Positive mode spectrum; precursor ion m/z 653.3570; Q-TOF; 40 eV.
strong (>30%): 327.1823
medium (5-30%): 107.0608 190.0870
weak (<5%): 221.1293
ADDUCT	[2M+H]+
FORMULA	C18H22N4O2
SMILES	CN(Cc1ccc(N)nc1)C(=O)c1ccc(N2CCOCC2)cc1
NAME	N-[(6-aminopyridin-3-yl)methyl]-N-methyl-4-(morpholin-4-yl)benzamide
